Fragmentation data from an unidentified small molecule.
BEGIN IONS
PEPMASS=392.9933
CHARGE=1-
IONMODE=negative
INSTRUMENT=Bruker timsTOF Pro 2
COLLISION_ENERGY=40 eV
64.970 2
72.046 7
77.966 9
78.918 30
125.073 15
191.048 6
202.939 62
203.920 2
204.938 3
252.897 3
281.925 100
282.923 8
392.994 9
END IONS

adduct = [M-H]-
formula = C13H16BrFN2O4S
groups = lactam; methoxy; sulfonamide; benzene ring; aryl fluoride; aryl bromide
smiles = COc1cc(Br)c(F)cc1S(=O)(=O)NC1CCN(C)C(=O)C1
